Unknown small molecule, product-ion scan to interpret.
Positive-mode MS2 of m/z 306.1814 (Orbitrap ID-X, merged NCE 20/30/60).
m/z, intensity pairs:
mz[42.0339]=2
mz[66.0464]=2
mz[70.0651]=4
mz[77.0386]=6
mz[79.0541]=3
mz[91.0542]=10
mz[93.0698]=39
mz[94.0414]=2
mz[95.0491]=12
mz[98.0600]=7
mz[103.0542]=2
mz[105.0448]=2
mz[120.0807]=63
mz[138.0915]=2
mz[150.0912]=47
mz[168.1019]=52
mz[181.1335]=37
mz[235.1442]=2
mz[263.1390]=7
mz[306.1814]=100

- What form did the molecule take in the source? [M+H]+
- What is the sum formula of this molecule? C16H23N3O3
- Any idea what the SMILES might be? O(C)c1c(C)cnc(CN(C)C(=O)C2CC(=O)N(C)C2)c1C
